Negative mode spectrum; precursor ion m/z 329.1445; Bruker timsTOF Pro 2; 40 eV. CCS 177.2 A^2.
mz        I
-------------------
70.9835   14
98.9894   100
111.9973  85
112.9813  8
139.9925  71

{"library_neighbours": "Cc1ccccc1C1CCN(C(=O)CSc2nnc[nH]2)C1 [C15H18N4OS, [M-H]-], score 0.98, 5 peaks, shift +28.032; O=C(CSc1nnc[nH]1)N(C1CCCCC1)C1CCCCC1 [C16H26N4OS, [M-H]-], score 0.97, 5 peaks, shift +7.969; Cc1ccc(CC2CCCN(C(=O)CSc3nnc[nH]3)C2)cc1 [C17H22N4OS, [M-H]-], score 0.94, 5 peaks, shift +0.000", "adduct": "[M-H]-", "neutral_mass": "330.1514", "formula": "C17H22N4OS", "smiles": "C1CC(C(CC)c2ccccc2)N(C(=O)CSc2nnc[nH]2)C1"}
